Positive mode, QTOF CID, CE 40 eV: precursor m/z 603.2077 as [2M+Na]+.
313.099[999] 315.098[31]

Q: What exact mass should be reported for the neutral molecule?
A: 290.1089
Q: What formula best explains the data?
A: C15H18N2O2S
